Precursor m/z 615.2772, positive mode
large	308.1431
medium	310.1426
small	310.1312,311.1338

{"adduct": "[2M+H]+", "formula": "C15H21N3O2S", "instrument": "Bruker timsTOF Pro 2", "collision_energy": "20 eV", "ccs": "241.1"}
